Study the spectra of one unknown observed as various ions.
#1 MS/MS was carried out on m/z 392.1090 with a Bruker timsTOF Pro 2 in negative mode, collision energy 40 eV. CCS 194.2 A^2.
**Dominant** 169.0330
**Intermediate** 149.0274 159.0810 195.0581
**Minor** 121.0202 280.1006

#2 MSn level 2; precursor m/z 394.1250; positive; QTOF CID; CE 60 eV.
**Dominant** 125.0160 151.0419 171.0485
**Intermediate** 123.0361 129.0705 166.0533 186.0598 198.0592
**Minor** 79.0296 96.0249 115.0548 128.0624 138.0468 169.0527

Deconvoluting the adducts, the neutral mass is 393.1163 from 392.1090 as [M-H]-, 393.1177 from 394.1250 as [M+H]+.
Write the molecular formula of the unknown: C18H18ClF2N5O. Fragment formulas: from the [M-H]- precursor, 280.1006 C15H11FN5-, 195.0581 C11H12ClO-, 169.0330 C6H3F2N4-, 159.0810 C11H11O-, 149.0274 C6H2FN4-. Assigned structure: FC(F)c1nnc2ccc(NCC3(c4ccc(Cl)cc4)CCOCC3)nn12.
